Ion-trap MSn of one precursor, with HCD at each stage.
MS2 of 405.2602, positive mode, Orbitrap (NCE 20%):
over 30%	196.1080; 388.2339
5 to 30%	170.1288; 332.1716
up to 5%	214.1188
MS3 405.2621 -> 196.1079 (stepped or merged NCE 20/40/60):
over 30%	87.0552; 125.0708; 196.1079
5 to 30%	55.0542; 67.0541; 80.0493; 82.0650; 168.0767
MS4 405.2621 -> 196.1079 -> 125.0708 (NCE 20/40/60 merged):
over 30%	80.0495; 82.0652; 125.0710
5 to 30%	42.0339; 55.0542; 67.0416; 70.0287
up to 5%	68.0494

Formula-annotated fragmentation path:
C20H33N6O3+ -(C11H19N3O)-> C9H14N3O2+ -(C3H5NO)-> C6H9N2O+
Question: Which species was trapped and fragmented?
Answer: [M+NH4]+
Question: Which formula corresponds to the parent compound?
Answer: C20H29N5O3
Question: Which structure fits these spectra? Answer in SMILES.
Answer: CC(C)(C)NC(=O)c1cccc(NC(=O)N2CCC(N3CCNC3=O)CC2)c1
